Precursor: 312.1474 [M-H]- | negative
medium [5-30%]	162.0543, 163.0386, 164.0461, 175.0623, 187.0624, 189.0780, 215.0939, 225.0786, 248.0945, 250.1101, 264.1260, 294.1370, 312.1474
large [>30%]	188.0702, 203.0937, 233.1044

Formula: C16H19N5O2
Neutral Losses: H2O (water) to 294.1370
Groups: amide, pyridine, morpholine, pyrimidine
Smiles: Cc1nc(N2CCOCC2)nc(C)c1NC(=O)c1ccncc1
Instrument: Orbitrap ID-X
Collision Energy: NCE 60
